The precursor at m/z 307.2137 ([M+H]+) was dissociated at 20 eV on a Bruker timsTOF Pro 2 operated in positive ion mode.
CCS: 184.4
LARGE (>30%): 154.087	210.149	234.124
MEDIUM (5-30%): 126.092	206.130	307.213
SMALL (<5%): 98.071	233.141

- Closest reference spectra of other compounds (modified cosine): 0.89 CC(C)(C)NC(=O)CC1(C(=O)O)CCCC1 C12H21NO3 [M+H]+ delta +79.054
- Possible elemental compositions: C14H31N2O3P (-2.6 ppm), C16H26N4O2 (+2.8 ppm), C11H27ClN8 (+5.6 ppm); 11 CHNOPSFCl formulas within 10 ppm
- State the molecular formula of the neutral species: C16H26N4O2
- What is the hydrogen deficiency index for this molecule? 6
- Write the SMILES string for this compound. Cn1cc(NC(=O)C2(CC(=O)NC(C)(C)C)CCCC2)cn1
